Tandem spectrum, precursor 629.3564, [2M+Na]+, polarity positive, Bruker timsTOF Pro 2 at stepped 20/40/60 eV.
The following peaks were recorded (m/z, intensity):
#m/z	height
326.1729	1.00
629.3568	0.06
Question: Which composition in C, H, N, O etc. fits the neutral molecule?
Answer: C18H25NO3
